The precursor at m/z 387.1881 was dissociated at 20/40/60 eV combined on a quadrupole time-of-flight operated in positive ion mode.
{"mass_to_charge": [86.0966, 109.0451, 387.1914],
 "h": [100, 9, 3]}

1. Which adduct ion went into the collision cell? [M+H-NH3]+
2. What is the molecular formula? C22H27F2N3O2
3. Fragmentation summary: 109.0451 C7H6F+; 86.0966 C5H12N+
4. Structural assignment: c1cccc(CC(Cc2ccccc2F)NC(=O)NC(C(N)=O)C(C)(C)C)c1F
